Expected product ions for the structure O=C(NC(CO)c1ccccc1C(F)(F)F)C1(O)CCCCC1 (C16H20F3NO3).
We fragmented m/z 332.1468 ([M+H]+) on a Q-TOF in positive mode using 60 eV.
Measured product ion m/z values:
# minor (below 5%)
103.055; 151.036 [C9H5F2+]; 75.024
# intermediate (5-30%)
81.071 [C6H9+]; 101.039; 79.055; 148.056; 128.050 [C9H6N+]; 121.045; 77.039
# dominant (above 30% of base peak)
141.051 [C8H7F2+]; 91.055
